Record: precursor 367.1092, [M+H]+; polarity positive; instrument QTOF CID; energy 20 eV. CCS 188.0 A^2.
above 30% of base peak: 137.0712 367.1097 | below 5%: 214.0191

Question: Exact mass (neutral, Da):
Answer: 366.1014
Question: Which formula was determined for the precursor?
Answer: C17H21Cl2N4O+
Question: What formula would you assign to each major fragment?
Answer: 137.0712 C7H9N2O+
Question: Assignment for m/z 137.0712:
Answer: C7H9N2O+
Question: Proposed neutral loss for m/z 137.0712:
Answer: C10H12Cl2N2
Question: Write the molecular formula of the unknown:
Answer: C17H20Cl2N4O
Question: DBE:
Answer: 9
Question: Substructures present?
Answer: amide, aniline nitrogen, benzene ring, pyrrolidine, pyrazole, aryl chloride
Question: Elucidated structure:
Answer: CCc1nn(C)cc1C(=O)NC1CCN(c2ccc(Cl)cc2Cl)C1
